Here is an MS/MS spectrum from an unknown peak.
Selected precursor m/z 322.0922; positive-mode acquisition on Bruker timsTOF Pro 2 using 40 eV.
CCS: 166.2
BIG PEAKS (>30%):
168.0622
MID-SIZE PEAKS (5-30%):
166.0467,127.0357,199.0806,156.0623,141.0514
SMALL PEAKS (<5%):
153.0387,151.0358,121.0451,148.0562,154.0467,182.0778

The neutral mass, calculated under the [M+H]+ assumption, is 322.0922 - 1.0073 = 321.0849 Da.
62 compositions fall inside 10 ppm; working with C13H17F2NO4S (+0.9 ppm; RDBE 5).
Fragments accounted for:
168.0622 C9H8F2N+, loss of C4H10O4S
166.0467 C9H6F2N+, loss of C4H12O4S
156.0623 C8H8F2N+, loss of C5H10O4S
141.0514 C8H7F2+, loss of C5H11NO4S
127.0357 C7H5F2+, loss of C6H13NO4S
Fragment-to-structure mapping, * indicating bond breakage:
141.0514 *CC(*)c1ccc(F)cc1F
127.0357 *C(*)c1ccc(F)cc1F
Structure: COCCS(=O)(=O)N1CCOC(c2ccc(F)cc2F)C1 (C13H17F2NO4S).
